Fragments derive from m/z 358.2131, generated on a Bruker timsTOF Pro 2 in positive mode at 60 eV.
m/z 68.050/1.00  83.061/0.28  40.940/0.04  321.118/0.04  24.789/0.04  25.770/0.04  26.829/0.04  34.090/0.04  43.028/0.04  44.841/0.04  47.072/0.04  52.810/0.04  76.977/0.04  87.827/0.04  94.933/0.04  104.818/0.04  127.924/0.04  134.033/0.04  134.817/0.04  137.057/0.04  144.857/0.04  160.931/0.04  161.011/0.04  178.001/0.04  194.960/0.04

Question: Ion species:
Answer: [M+H]+
Question: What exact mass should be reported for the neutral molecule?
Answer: 357.2052
Question: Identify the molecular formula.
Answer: C20H27N3O3
Question: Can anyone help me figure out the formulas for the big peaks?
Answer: 83.061 C4H7N2+, 68.050 C4H6N+
Question: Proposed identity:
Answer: 1-{4-[(3,5-dimethyl-1,2-oxazol-4-yl)methyl]piperazin-1-yl}-2-(2,3-dimethylphenoxy)ethan-1-one
Question: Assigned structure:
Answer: Cc1cccc(OCC(=O)N2CCN(Cc3c(C)noc3C)CC2)c1C
